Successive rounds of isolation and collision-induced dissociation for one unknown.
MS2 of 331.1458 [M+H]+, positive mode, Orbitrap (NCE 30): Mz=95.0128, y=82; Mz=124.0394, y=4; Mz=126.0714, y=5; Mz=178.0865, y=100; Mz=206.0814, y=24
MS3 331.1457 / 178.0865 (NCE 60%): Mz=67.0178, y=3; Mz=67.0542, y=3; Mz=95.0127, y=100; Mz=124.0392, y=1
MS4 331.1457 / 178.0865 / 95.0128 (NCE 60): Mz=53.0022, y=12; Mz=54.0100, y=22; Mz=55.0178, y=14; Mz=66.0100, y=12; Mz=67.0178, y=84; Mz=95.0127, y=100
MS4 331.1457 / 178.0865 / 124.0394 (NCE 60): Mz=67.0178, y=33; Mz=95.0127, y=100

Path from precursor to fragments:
C18H20FN2O3+, minus C8H8FNO gives C10H12NO2+, minus C5H9N gives C5H3O2+
C18H20FN2O3+, minus C8H8FNO gives C10H12NO2+, minus C4H6 gives C6H6NO2+
FORMULA: C18H19FN2O3
SMILES: CN(C(=O)C1CCN(C(=O)c2ccoc2)CC1)c1ccccc1F
